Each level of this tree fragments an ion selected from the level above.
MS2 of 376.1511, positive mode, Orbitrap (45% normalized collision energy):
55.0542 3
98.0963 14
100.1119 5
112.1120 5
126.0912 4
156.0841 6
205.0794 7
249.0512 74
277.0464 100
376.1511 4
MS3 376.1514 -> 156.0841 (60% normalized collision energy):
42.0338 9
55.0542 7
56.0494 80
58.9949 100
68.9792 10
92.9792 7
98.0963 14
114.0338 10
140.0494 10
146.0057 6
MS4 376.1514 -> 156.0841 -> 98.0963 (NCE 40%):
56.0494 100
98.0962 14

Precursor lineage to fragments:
C19H26N3OS2+ -(C11H12N2OS)-> C8H14NS+ -(C2H2S)-> C6H12N+
Name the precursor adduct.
[M+H]+
Which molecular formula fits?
C19H25N3OS2
Canonical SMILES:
CC1CCN(C(=O)CSc2ncnc3sc4c(c23)CCC(C)C4)CC1
